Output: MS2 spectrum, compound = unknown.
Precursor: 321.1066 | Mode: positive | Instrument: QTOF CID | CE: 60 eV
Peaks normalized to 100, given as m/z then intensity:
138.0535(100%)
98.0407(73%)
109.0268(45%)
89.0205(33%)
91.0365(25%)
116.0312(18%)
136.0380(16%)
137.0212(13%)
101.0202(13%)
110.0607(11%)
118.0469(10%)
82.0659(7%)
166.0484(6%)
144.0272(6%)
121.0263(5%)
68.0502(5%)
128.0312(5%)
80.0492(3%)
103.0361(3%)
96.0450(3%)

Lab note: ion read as [M+H]+, so M = 321.1066 - 1.0073 = 320.0993 Da.
70 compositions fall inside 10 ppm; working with C13H15F3N2O4 (+2.9 ppm; RDBE 6).
Fragment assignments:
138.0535 C5H7F3N+, loss of C8H9NO4
136.0380 C5H5F3N+, loss of C8H11NO4
109.0268 C4H4F3+, loss of C9H12N2O4
91.0365 C4H5F2+, loss of C9H11FN2O4
89.0205 C4H3F2+, loss of C9H13FN2O4
Structure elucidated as Cc1noc(C)c1CC(=O)N1CC(C(=O)O)C(C(F)(F)F)C1; its formula is C13H15F3N2O4.
